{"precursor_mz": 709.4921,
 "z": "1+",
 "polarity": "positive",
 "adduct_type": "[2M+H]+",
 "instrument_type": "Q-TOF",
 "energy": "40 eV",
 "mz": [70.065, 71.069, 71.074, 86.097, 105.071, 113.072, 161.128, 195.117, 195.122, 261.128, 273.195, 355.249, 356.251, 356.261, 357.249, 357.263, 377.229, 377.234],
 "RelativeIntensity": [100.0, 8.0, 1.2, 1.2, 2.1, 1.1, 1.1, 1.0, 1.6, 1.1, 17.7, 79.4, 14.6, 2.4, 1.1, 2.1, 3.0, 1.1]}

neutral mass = 354.2420
formula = C21H30N4O
precursor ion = C42H61N8O2+
fragments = 355.249 C21H31N4O+; 273.195 C17H25N2O+; 70.065 C4H8N+
groups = urea, benzene ring, pyrrolidine, pyrazole
smiles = C1CC(c2cnn(C)c2)N(C(=O)NC(CC(C)C)c2ccccc2C)C1
